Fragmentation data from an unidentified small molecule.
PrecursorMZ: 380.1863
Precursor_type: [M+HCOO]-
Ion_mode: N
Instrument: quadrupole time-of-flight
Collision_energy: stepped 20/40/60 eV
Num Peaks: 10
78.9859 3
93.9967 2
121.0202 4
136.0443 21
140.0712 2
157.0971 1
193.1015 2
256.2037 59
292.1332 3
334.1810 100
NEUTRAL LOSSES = CH2O2 (formic acid from the adduct) to 334.1810
FORMULA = C14H29N3O4S
SMILES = CC(C)N(CCCNC(=O)CNC(=O)C(C)(C)C)S(C)(=O)=O
